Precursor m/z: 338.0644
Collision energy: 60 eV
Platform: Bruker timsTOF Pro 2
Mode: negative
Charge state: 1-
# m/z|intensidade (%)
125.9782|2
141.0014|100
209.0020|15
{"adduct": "[M-H]-", "candidate_formulas": "C14H17N3O3S2 (+1.6 ppm), C13H19ClFNO4S (+2.8 ppm), C12H19FNO5PS (+3.3 ppm), C13H13N3O8 (+4.2 ppm), C13H16ClF2NO5 (+9.3 ppm); 93 CHNOPSFCl formulas within 10 ppm", "formula": "C14H17N3O3S2", "smiles": "CCC(CC)c1nnc(NC(=O)c2ccc(C(=O)OC)s2)s1"}
